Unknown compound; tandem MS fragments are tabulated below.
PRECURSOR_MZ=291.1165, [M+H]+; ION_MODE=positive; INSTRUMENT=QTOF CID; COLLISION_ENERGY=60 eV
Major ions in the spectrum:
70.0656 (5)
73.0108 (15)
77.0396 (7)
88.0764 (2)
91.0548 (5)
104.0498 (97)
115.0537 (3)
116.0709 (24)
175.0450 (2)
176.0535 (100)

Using [M+H]+, the arithmetic 291.1165 - 1.0073 gives 290.1092 Da for M.
38 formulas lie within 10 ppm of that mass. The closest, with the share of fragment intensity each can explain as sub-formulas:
C15H18N2O2S +1.1 ppm, 96%
C12H19FN2O3S -2.8 ppm, 59%
C8H15FN8OS +6.4 ppm, 89%
C13H17F3N2S +9.5 ppm, 86%
Taking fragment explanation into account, C15H18N2O2S ranks highest (+1.1 ppm; RDBE 8).
Breaking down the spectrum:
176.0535 C10H10NS+, loss of C5H9NO2
116.0709 C5H10NO2+, loss of C10H9NS
77.0396 C6H5+, loss of C9H14N2O2S; phenyl
70.0656 C4H8N+, loss of C11H11NO2S
Structural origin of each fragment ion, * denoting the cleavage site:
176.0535 *c1sc(-c2ccccc2)nc1C
116.0709 *C(C)N(C)CC(=O)O
77.0396 *c1ccccc1
70.0656 *CN(C)C(*)C
This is 2-{methyl[1-(4-methyl-2-phenyl-1,3-thiazol-5-yl)ethyl]amino}acetic acid (C15H18N2O2S): CN(CC(=O)O)C(C)c1sc(-c2ccccc2)nc1C
